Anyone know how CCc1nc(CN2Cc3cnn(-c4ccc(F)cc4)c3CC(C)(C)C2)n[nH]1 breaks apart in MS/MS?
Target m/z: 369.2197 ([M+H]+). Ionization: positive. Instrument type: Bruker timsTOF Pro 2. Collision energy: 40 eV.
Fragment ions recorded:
111.080:136 125.083:350 139.099:66 162.072:253 172.057:125 174.060:139 179.130:67 189.084:999 229.115:180 231.130:84 245.146:278 272.157:83
Collision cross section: 192.0
